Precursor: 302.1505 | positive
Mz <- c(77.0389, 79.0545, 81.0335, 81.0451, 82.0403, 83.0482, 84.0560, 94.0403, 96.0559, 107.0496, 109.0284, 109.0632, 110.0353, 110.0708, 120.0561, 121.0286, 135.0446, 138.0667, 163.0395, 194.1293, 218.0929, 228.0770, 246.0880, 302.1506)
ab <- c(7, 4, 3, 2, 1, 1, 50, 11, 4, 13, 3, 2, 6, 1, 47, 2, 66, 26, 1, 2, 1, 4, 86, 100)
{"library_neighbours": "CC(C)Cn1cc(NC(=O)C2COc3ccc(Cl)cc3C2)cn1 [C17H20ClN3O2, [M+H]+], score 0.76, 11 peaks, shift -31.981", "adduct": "[M+H]+", "neutral_mass": "301.1426", "formula": "C16H19N3O3", "fragments": "246.0880 C12H12N3O3+; 138.0667 C6H8N3O+; 135.0446 C8H7O2+; 120.0561 C6H6N3+; 84.0560 C3H6N3+", "groups": "amide, benzene ring, pyrazole", "smiles": "CC(C)Cn1nccc1NC(=O)C1COc2ccccc2O1", "instrument": "Bruker timsTOF Pro 2", "collision_energy": "20/40/60 eV combined", "ccs": "165.8"}
